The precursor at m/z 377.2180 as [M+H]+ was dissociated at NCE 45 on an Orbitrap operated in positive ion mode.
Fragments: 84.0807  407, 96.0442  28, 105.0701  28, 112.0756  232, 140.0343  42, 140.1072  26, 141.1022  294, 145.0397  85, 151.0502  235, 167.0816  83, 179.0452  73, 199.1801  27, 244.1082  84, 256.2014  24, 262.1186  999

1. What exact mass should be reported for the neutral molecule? 376.2111
2. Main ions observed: 262.1186 C13H16N3O3+, 244.1082 C13H14N3O2+, 167.0816 C8H11N2O2+, 151.0502 C7H7N2O2+, 145.0397 C8H5N2O+, 141.1022 C7H13N2O+, 112.0756 C6H10NO+, 84.0807 C5H10N+
3. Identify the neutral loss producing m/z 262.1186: C6H13NO
4. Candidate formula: C19H28N4O4
5. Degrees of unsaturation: 8
6. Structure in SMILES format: O=C(NCC(=O)N1CCCC1CN1CC(C)OC(C)C1)c1ncccc1O
